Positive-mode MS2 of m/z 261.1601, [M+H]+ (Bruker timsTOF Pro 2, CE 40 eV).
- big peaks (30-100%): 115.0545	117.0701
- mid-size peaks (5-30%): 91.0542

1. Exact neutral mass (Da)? 260.1525
2. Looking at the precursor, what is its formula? C15H21N2O2+
3. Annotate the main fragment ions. 117.0701 C9H9+; 115.0545 C9H7+; 91.0542 C7H7+
4. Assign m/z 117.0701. C9H9+
5. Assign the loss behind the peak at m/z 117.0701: C6H12N2O2
6. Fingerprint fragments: 91.0542 = benzyl/tropylium
7. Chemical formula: C15H20N2O2
8. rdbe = 7
9. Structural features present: amide, alcohol, tertiary amine, benzene ring, piperidine
10. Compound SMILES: c1ccc(C=CCN2CCCC(O)(C(N)=O)C2)cc1
